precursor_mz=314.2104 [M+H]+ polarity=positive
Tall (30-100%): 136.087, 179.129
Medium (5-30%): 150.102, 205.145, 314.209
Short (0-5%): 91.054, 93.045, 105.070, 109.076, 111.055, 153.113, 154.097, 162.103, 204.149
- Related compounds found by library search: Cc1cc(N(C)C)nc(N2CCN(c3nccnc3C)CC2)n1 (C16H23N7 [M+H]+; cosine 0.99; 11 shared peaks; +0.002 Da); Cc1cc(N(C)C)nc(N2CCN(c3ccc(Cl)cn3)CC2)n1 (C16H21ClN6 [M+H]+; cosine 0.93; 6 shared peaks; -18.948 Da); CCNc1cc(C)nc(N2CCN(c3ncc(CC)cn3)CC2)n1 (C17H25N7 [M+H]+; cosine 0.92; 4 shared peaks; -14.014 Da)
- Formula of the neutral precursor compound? C20H27NO2
- Double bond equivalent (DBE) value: 8
- SMILES: Cc1ccc(NCC(O)COc2cc(C)ccc2C(C)C)cc1
- Which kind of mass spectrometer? Orbitrap ID-X
- Collision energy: NCE 45%
